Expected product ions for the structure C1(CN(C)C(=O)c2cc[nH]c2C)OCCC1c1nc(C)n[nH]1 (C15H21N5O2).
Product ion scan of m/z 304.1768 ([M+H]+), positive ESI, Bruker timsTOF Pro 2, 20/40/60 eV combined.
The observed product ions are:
mz 197.1409 intens 100, mz 166.0984 intens 72, mz 108.0453 intens 68, mz 304.1777 intens 19, mz 124.0878 intens 13, mz 138.1036 intens 5, mz 136.0878 intens 4, mz 80.0510 intens 3, mz 122.0720 intens 3, mz 123.0798 intens 2
